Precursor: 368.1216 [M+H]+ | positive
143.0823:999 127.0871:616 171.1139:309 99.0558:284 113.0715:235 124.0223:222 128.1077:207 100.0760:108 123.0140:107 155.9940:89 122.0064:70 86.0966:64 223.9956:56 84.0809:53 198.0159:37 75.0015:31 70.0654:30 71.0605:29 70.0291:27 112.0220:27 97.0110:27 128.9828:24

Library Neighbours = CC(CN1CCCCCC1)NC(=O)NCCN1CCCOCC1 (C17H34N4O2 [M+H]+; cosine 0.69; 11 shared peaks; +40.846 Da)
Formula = C15H21N5O2S2
Fragments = 171.1139 C8H15N2O2+, 143.0823 C6H11N2O2+, 127.0871 C6H11N2O+
Smiles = Cc1ccsc1-c1nsc(NC(=O)NCCN2CCCOCC2)n1
Instrument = Bruker timsTOF Pro 2
Collision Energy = 60 eV
Ccs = 187.2
